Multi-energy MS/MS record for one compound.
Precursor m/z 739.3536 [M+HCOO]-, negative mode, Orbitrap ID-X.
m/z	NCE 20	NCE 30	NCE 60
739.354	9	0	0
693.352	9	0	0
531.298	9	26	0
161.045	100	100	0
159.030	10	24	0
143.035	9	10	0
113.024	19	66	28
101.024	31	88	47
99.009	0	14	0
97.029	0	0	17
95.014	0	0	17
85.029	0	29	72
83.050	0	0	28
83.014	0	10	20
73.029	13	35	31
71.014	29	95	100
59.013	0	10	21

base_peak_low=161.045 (C6H9O5-); base_peak_high=71.014 (C3H3O2-)
Can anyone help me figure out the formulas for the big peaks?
531.298 C30H43O8-; 161.045 C6H9O5-; 159.030 C6H7O5-; 143.035 C6H7O4-; 113.024 C5H5O3-; 101.024 C4H5O3-; 99.009 C4H3O3-; 97.029 C5H5O2-
What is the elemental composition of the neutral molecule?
C36H54O13
What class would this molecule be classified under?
Lipids and lipid-like molecules > Steroids and steroid derivatives > Steroid lactones
Tentative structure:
COC1CC(OC2CCC3(C=O)C(CCC4C3CCC3(C)C(C5=CC(=O)OC5)CCC43O)C2)OC(C)C1OC1OC(CO)C(O)C(O)C1O
Proper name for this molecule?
Boivinide c
